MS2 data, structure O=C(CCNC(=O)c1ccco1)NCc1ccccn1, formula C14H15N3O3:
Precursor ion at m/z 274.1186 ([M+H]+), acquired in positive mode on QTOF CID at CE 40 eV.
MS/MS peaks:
• 92.050	407 = C6H6N+
• 95.013	1000 = C5H3O2+
• 109.077	215 = C6H9N2+
• 112.040	127 = C5H6NO2+
• 124.040	148 = C6H6NO2+
• 145.077	87 = C9H9N2+
